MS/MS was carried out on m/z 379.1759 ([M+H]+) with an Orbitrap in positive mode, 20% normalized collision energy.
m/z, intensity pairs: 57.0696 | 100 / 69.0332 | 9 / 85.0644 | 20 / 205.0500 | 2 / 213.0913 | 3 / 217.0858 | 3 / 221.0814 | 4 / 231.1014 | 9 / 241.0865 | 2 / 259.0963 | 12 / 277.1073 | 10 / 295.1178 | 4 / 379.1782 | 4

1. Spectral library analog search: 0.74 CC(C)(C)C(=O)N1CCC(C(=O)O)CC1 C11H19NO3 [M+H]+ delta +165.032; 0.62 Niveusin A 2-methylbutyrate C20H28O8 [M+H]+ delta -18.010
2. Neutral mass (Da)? 378.1679
3. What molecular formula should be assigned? C20H26O7
4. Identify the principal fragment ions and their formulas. 259.0963 C15H15O4+, 85.0644 C5H9O+, 57.0696 C4H9+
5. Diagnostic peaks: 57.0696 = butyl cation
6. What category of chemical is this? Lipids and lipid-like molecules > Prenol lipids > Terpene lactones
7. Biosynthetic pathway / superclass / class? Terpenoids / Sesquiterpenoids
8. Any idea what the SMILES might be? C=C1C(=O)OC2C1CC(=O)C(C)C(O)(C(=O)C=CC)C2OC(=O)C(C)CC
9. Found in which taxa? Ratibida columnifera
